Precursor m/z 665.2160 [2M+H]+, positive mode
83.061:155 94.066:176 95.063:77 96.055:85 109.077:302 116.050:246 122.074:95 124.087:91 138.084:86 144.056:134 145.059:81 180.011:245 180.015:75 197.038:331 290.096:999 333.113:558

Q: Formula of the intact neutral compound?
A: C14H16N6O2S
Q: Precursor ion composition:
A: C28H33N12O4S2+
Q: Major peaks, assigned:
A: 333.113 C14H17N6O2S+; 197.038 C8H9N2O2S+; 180.011 C8H6NO2S+; 116.050 C8H6N+; 96.055 C4H6N3+
Q: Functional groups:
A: nitrile, sulfonamide, benzene ring
Q: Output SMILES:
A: Cc1cc(S(=O)(=O)NC2CCc3nnnn3CC2)ccc1C#N
Q: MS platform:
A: Bruker timsTOF Pro 2
Q: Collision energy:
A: 60 eV
Q: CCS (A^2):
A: 244.8
